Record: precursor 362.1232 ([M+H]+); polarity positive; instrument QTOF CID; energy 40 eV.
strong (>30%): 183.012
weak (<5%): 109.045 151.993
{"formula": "C19H20FNO3S", "fragments": "183.012 C8H7O3S+", "diagnostic_ions": "109.045 = fluorobenzyl", "smiles": "c1ccc(F)cc1C1CCC(NC(=O)c2ccccc2S(C)(=O)=O)C1"}
